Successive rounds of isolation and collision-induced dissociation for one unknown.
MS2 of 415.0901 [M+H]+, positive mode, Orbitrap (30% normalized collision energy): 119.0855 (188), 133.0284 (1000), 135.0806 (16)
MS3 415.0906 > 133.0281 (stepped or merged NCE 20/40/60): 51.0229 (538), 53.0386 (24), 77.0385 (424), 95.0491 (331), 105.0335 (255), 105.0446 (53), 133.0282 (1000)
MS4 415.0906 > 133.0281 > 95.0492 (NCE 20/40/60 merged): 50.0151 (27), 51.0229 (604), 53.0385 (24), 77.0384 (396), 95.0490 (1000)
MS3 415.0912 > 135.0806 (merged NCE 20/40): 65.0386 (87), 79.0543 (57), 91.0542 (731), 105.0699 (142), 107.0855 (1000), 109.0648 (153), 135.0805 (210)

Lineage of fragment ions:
C21H14F3N2O4+ -(C13H9F3N2O2)-> C8H5O2+
{"formula": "C21H13F3N2O4", "smiles": "O=C1OC(OC(=O)c2cccnc2Nc2cccc(C(F)(F)F)c2)c2ccccc21", "name": "Talniflumate"}
